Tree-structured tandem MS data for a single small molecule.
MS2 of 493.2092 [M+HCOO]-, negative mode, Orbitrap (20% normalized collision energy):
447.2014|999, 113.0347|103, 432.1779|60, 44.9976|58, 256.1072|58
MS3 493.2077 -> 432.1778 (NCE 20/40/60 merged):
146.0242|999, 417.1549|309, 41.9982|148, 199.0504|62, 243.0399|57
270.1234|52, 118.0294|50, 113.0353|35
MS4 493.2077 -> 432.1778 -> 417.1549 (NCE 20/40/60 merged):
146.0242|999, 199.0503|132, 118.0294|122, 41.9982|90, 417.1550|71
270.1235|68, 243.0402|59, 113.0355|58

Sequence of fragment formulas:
C26H29N4O6- -(C2H5O2)-> C24H24N4O4- -(CH3)-> C23H21N4O4-
Identify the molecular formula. C25H28N4O4
Likely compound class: Carboxylic acids and derivatives
Annotated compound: N-((2S)-1-((2-(1H-indol-3-yl)ethyl)amino)-1-oxopropan-2-yl)-4,7-dimethoxy-1-methyl-1H-indole-2-carboxamide
Canonical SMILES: COc1ccc(OC)c2cc(C(=O)NC(C)C(=O)NCCc3c[nH]c4ccccc34)n(C)c12
